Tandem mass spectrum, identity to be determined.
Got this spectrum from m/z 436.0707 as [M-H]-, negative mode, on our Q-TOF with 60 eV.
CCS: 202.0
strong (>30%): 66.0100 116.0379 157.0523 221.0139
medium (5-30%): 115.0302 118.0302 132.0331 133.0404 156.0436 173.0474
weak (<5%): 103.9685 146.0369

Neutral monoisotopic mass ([M-H]-): 436.0707 + 1.0073 = 437.0780 Da
At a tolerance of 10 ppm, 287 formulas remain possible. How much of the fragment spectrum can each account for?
C22H16ClN3O5 +0.3 ppm, 100%
C21H16N3O6P +0.7 ppm, 100%
C18H14F3N5O3S +2.4 ppm, 100%
Coverage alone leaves C18H14F3N5O3S and C22H16ClN3O5 tied. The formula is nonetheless C18H14F3N5O3S (+2.4 ppm, RDBE 13).
How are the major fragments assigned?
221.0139 C8H5N4O2S-, loss of C10H8F3NO
157.0523 C8H5N4-, loss of C10H8F3NO3S
66.0100 C2N3-, loss of C16H13F3N2O3S
Everything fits N1c2nc(C(=O)NCCc3ccc(C(F)(F)F)cc3)nn2-c2ccccc2S1(=O)=O, a C18H14F3N5O3S molecule.
